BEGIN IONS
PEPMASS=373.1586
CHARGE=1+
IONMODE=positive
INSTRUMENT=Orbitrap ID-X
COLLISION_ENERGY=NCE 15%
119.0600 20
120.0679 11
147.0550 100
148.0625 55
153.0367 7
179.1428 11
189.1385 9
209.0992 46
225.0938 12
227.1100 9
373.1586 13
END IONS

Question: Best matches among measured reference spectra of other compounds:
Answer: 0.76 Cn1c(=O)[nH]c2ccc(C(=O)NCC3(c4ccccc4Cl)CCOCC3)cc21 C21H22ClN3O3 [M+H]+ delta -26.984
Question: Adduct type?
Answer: [M+H]+
Question: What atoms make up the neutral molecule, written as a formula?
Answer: C20H24N2O3S
Question: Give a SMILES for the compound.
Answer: Cc1cc(C(C)(C)C)cc(C)c1S(=O)(=O)N1CC(=O)Nc2ccccc21
Question: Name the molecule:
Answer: 4-(4-tert-butyl-2,6-dimethylphenyl)sulfonyl-1,3-dihydroquinoxalin-2-one
